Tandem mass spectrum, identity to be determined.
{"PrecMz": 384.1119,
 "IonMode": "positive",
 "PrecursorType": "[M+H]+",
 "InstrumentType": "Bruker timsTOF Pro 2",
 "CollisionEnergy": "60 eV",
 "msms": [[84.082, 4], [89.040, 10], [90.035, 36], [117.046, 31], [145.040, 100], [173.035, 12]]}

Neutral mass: 383.1037
Note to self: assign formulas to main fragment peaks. 173.035 C9H5N2O2+; 145.040 C8H5N2O+; 90.035 C6H4N+
Which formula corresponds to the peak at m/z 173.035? C9H5N2O2+
Informative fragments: 84.082 = tetrahydropyridinium (piperidine type)
Identify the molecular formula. C20H18ClN3O3
What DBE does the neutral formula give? 13
Groups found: amide; benzene ring; piperidine; aryl chloride
Putative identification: 3-[4-(2-chlorophenoxy)piperidine-1-carbonyl]-1,4-dihydrocinnolin-4-one
Q: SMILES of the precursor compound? O=C(c1n[nH]c2ccccc2c1=O)N1CCC(Oc2ccccc2Cl)CC1
